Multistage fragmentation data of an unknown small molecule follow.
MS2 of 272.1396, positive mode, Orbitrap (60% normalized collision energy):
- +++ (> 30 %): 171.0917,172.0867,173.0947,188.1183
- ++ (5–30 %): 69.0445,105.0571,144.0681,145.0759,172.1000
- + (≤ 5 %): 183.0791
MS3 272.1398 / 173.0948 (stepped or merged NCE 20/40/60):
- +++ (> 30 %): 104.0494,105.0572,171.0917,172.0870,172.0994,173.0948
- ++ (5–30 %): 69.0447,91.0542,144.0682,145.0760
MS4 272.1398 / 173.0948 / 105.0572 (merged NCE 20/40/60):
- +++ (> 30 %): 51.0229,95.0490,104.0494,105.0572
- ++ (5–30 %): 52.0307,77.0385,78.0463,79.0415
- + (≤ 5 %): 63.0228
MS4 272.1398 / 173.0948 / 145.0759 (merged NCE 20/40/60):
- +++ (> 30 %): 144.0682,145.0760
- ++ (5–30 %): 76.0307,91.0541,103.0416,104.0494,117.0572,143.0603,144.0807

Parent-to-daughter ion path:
C15H18N3O2+, minus C5H7O2 gives C10H11N3+, minus CH2N gives C9H9N2+
1. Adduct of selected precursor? [M+H]+
2. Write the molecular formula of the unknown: C15H17N3O2
3. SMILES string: CC(NC(=O)C1(O)CC1)c1ccc(-n2ccnc2)cc1
